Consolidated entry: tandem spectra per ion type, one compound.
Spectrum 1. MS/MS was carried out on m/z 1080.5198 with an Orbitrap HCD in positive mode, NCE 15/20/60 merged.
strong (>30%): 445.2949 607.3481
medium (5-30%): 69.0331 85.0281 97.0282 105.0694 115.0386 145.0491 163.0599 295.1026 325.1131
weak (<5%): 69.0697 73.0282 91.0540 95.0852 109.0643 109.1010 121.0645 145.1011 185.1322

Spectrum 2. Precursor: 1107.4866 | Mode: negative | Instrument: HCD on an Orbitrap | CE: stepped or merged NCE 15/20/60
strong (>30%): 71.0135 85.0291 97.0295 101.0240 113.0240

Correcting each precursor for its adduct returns 1062.4860 from 1080.5198 as [M+NH4]+, 1062.4884 from 1107.4866 as [M+HCOO]-.
What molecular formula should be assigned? C50H78O24
Fragmentation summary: from the [M+HCOO]- precursor, 113.0240 C5H5O3-; 101.0240 C4H5O3-; 97.0295 C5H5O2-; 85.0291 C4H5O2-; 71.0135 C3H3O2-
Class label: Steroidal glycosides
Biosynthetic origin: Terpenoids / Steroids / Spirostane steroids
Any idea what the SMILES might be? CC1CCC2(OC1)OC1CC3C4CCC5CC(OC6OC(CO)C(OC7OC(CO)C(O)C(OC8OCC(O)C(O)C8O)C7OC7OC(CO)C(O)C(O)C7O)C(O)C6O)C(O)CC5(C)C4=CC(=O)C3(C)C1C2C
